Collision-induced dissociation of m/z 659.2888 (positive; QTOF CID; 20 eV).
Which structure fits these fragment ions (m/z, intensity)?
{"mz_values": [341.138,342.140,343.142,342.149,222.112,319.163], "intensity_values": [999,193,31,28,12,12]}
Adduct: [2M+Na]+
Formula: C16H19FN4O2
Fragments: 341.138 C16H19FN4NaO2+
Rdbe: 9
